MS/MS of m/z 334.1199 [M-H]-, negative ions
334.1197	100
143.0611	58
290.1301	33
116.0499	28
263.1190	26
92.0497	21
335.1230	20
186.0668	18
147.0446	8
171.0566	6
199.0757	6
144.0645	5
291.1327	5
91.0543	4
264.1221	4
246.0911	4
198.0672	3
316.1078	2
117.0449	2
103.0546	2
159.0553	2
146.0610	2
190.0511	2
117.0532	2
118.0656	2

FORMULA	C19H17N3O3
FRAGMENTS	290.1301 C18H16N3O-; 186.0668 C10H8N3O-; 171.0566 C10H7N2O-; 147.0446 C9H7O2-; 143.0611 C9H7N2-; 116.0499 C8H6N-; 91.0543 C7H7-
NEUTRAL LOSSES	CO2 (carbon dioxide) to 290.1301
SMILES	c1(C(=O)NC(Cc2ccccc2)C(=O)O)cnn(-c2ccccc2)c1
INSTRUMENT	Bruker timsTOF Pro 2
COLLISION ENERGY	stepped 20/40/60 eV
CCS	187.7
